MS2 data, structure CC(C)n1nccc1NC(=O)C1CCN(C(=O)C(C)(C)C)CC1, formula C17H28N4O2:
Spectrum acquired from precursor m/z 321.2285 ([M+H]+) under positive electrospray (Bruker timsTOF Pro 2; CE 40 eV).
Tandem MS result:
strong (>30%): 112.0760
medium (5-30%): 84.0558 84.0809 94.0650 126.1029 134.0714 176.0823 195.1247
CCS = 173.0
